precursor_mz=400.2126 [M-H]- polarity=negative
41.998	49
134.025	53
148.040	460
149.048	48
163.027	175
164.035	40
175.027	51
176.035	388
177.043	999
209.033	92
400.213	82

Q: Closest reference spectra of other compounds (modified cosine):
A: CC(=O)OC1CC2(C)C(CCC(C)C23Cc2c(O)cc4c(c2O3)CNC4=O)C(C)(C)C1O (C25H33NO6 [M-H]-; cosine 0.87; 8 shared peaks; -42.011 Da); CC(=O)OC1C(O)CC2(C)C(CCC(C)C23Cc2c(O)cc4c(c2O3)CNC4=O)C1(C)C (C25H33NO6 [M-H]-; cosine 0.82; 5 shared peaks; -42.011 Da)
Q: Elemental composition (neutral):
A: C23H31NO5
Q: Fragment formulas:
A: 177.043 C9H7NO3-, 176.035 C9H6NO3-, 148.040 C8H6NO2-
Q: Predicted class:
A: Isoindolines
Q: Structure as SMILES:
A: C1C(O)C(O)C(C)(C)C2CCC(C)C3(Cc4c(O)cc5c(c4O3)CNC5=O)C12C
Q: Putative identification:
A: Chartarlactam J
Q: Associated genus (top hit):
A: Stachybotrys
Q: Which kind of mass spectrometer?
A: Orbitrap ID-X
Q: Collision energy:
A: NCE 60%
